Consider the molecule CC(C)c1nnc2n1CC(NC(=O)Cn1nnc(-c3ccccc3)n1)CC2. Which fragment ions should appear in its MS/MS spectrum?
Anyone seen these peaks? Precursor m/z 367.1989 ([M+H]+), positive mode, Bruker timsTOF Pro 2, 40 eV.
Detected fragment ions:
95.060,33 C5H7N2+;104.050,104;122.071,48 C6H8N3+;125.096,97;131.061,47 C8H7N2+;137.095,59;138.103,226 C7H12N3+;148.087,36 C8H10N3+;150.103,62 C8H12N3+;164.119,489 C9H14N3+;165.126,246;180.137,112;191.129,79 C10H15N4+;207.124,999 C10H15N4O+;236.151,50;339.194,95
Collision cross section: 180.2
